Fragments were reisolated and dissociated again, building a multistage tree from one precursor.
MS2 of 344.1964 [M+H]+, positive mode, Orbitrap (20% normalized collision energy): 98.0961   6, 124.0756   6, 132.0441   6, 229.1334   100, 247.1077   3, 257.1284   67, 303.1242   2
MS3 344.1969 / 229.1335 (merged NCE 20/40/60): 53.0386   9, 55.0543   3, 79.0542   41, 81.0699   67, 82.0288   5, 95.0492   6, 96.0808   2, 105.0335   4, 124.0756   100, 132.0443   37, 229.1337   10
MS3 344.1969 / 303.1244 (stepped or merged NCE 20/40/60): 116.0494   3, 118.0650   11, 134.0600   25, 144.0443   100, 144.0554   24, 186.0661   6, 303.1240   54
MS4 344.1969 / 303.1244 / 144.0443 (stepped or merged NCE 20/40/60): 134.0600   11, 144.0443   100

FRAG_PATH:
C19H26N3O3+, minus C5H9NO2 gives C14H17N2O+
- Formula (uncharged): C19H25N3O3
- Annotation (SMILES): O1CCN(C(=O)C(NC(=O)N2CCCC3CC32)c2ccccc2)CC1
